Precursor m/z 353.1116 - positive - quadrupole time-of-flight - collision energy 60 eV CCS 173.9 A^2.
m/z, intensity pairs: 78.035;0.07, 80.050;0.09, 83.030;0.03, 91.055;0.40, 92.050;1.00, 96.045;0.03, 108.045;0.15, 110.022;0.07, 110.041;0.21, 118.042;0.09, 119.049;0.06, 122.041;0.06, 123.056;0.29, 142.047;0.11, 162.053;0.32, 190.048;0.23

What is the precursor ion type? [M+H]+. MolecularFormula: C17H15F3N2O3. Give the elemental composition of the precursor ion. C17H16F3N2O3+. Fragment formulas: 190.048 C8H7F3NO+, 162.053 C7H7F3N+, 142.047 C7H6F2N+, 118.042 C8H6O+, 108.045 C6H6NO+. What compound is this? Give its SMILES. O=C(NCc1cccnc1OCC(F)(F)F)C1Cc2ccccc2O1.
